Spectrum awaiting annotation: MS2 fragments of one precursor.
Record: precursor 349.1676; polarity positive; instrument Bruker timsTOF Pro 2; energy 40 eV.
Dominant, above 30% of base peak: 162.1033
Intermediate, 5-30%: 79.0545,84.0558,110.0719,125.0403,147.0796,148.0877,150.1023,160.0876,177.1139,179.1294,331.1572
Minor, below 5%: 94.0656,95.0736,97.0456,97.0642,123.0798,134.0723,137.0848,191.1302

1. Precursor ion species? [M+H]+
2. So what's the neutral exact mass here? 348.1598
3. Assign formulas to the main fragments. 331.1572 C17H20FN4O2+, 179.1294 C9H15N4+, 177.1139 C9H13N4+, 125.0403 C7H6FO+, 84.0558 C3H6N3+
4. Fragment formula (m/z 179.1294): C9H15N4+
5. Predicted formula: C17H21FN4O3
6. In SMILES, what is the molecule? Cn1cnnc1C1CC(O)C(CNC(=O)COc2ccccc2F)C1
